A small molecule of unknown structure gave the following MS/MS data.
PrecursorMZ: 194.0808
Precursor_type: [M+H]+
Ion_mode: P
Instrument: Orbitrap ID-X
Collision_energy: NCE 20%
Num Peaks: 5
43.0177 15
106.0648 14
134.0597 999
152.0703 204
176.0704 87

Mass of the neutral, [M+H]+ basis: 194.0808 - 1.0073 = 193.0735 Da
Q: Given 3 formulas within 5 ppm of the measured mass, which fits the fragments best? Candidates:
C8H13F2NS -0.8 ppm, 0%
C10H11NO3 -1.9 ppm, 100%
C5H12ClN5O +2.5 ppm, 92%
Peak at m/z 106.0648: consistent with C7H8N+ from C10H11NO3, impossible for C5H12ClN5O.
The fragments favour C10H11NO3 (-1.9 ppm; RDBE 6).
Going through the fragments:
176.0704 C10H10NO2+, loss of water (H2O)
152.0703 C8H10NO2+, loss of ketene (C2H2O)
134.0597 C8H8NO+, loss of C2H4O2
Best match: CC(=O)N(C)c1ccccc1C(=O)O [C10H11NO3]
